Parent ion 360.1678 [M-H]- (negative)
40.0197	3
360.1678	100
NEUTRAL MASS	361.1750
CANDIDATE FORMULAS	C17H23N5O4 (+0.2 ppm), C15H31ClF2NO2P (+0.5 ppm), C13H28FNO9 (+0.7 ppm), C19H30Cl2FN (+3.2 ppm), C14H29F2NO5S (+4.5 ppm); 28 CHNOPSFCl formulas within 5 ppm
FORMULA	C17H23N5O4
NAME	N-cyclohexyl-3-(7-hydroxy-1,3-dimethyl-2,4-dioxo-1,2,3,4-tetrahydropteridin-6-yl)propanamide
SMILES	Cn1c(=O)c2nc(CCC(=O)NC3CCCCC3)c(=O)[nH]c2n(C)c1=O
INSTRUMENT	Orbitrap ID-X
COLLISION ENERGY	NCE 20%
